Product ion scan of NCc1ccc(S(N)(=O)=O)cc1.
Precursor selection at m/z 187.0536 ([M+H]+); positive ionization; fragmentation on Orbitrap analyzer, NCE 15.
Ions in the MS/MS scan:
'78.013': 20
'79.021': 25
'106.065': 390 (C7H8N+)
'107.049': 42
'170.027': 1000 (C7H8NO2S+)
'187.054': 75 (C7H11N2O2S+)
